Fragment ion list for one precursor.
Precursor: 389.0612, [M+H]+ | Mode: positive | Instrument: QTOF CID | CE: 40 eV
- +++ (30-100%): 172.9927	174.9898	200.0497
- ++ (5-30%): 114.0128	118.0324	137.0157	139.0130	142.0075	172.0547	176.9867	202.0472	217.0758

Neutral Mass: 388.0528
Precursor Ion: C15H19Cl2N4O2S+
Fragments: 172.9927 C8H7Cl2+; 172.0547 C6H10N3OS+; 137.0157 C8H6Cl+
Formula: C15H18Cl2N4O2S
Rdbe: 8
Smiles: COCCn1cnnc1SCC(=O)NC(C)c1ccc(Cl)cc1Cl
